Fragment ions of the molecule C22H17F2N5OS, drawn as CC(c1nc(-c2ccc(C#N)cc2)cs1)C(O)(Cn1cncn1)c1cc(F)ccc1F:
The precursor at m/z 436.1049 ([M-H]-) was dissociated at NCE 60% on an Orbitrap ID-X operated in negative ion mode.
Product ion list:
108.0198 ... 100 <C4H2N3O->; 85.0112 ... 98; 198.0250 ... 84; 113.0203 ... 66 <C6H3F2->; 93.0140 ... 59 <C6H2F->; 202.0415 ... 26; 65.9980 ... 24; 68.0249 ... 22 <C2H2N3->; 158.0064 ... 21 <C9H4NS->; 119.0296 ... 19; 65.0139 ... 19 <C3HN2->; 213.0483 ... 19 <C12H9N2S->; 120.0251 ... 12; 57.9751 ... 12; 197.0595 ... 11; 222.0480 ... 10 <C10H6F2N3O->; 102.0343 ... 8 <C7H4N->; 181.0770 ... 8; 182.0360 ... 7 <C10H4N3O->
